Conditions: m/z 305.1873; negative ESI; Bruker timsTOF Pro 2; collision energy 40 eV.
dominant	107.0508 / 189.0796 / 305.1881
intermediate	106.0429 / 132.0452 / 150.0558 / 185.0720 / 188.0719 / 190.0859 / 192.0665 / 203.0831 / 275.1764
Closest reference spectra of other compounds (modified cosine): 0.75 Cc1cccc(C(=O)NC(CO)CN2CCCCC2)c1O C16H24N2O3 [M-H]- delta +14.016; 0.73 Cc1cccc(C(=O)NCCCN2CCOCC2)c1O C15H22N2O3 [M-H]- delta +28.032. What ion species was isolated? [M-H]-. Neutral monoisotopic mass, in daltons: 306.1943. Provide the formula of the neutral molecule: C17H26N2O3. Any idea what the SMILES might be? Cc1ccc(O)c(C(=O)NCC2CN(CC(C)C)CCO2)c1. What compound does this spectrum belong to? 2-hydroxy-5-methyl-N-{[4-(2-methylpropyl)morpholin-2-yl]methyl}benzamide.
